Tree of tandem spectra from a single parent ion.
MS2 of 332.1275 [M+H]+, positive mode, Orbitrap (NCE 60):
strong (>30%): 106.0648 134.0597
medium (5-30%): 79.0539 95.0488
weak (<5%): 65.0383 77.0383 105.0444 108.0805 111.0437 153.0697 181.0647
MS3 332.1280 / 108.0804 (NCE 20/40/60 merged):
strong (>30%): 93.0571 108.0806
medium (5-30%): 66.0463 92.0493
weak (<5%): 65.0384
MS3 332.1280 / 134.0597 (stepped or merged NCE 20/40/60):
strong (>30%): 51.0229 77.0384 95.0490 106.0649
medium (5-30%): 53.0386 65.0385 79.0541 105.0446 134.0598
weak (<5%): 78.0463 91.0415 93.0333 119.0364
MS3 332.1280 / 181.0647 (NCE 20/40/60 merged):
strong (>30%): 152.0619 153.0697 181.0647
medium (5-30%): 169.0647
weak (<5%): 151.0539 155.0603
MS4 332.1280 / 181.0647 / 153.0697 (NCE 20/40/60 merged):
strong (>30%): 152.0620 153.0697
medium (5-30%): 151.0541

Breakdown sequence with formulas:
C21H18NO3+, minus C14H8O3 gives C7H10N+
C21H18NO3+, minus C13H10O2 gives C8H8NO+
C21H18NO3+, minus C8H9NO2 gives C13H9O+, minus CO gives C12H9+
1. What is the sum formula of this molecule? C21H17NO3
2. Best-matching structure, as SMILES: CN(C(=O)c1ccccc1-c1ccccc1C(=O)O)c1ccccc1
